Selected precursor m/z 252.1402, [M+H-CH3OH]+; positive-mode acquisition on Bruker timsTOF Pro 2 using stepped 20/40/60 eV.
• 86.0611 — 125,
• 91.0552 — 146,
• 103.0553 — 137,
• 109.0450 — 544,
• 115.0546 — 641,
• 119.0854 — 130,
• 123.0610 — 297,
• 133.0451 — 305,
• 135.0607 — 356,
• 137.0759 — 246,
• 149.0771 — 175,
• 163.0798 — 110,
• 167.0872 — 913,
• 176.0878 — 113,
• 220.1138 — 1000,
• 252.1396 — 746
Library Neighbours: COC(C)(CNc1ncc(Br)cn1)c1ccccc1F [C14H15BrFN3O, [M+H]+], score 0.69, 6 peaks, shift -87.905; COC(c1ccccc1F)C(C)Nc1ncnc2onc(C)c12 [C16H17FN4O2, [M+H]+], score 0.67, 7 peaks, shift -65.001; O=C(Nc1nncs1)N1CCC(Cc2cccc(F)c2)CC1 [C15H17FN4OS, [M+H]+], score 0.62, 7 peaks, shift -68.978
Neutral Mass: 283.1584
Candidate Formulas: C15H22FNO3 (+2.7 ppm), C12H27Cl2N3 (+3.3 ppm), C8H25N7S2 (-7.6 ppm); 17 CHNOPSFCl formulas within 10 ppm
Formula: C15H22FNO3
Fragments: 220.1138 C13H15FNO+; 167.0872 C10H12FO+; 115.0546 C9H7+
Neutral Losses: CH4O (methanol) to 220.1138
Diagnostic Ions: 109.0450 = fluorobenzyl
Smiles: COC(CN1CCOC(c2ccc(F)c(C)c2)C1)OC
